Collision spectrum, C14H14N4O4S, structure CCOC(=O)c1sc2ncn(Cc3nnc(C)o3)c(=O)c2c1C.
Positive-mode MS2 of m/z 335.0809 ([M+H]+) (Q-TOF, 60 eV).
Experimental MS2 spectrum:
mass_to_charge = [70.029, 100.021, 106.028, 107.036, 110.006, 112.022, 122.006, 124.021, 138.001, 140.017, 147.001, 148.009, 149.017, 165.996, 167.029, 184.007, 193.007, 193.991, 211.018, 221.038]
i = [9, 11, 8, 15, 19, 6, 22, 12, 7, 11, 10, 6, 32, 16, 8, 100, 86, 13, 55, 11]
